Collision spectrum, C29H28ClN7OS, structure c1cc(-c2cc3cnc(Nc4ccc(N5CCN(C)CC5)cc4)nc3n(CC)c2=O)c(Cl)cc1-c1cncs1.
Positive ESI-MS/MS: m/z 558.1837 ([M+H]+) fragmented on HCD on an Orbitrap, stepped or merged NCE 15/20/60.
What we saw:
      m/e rel. int.       Ion
-----------------------------
 558.1830       100 C29H29ClN7OS+
 473.0947        13 C24H18ClN6OS+
 471.0808        11
 445.0652         8
 435.1038         6
 161.1075         5 C10H13N2+
 145.0885        15  C10H11N+
 144.0806        12  C10H10N+
 134.0838        10  C8H10N2+
 132.0806         8   C9H10N+
 119.0728        14    C8H9N+
 118.0650        19    C8H8N+
  72.0805        17   C4H10N+
  70.0649        38    C4H8N+
  58.0649        80    C3H8N+
  56.0493        11    C3H6N+
